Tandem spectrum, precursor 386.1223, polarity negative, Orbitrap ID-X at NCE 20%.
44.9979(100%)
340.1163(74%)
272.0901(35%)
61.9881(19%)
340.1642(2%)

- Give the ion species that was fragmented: [M+HCOO]-
- What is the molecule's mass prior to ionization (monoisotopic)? 341.1239
- Determine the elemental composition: C17H18F3NO3
- Main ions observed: 340.1163 C17H17F3NO3-, 272.0901 C13H13F3NO2-
- Which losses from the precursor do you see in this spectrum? CH2O2 (formic acid from the adduct) to 340.1163
- Propose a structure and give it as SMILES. CC(O)(CNC(=O)CCc1ccc(C(F)(F)F)cc1)c1ccco1
